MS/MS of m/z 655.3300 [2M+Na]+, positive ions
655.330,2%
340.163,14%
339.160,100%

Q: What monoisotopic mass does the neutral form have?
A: 316.1699
Q: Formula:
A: C17H21FN4O
Q: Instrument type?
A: Bruker timsTOF Pro 2
Q: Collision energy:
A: 20 eV
Q: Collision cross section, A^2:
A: 249.7
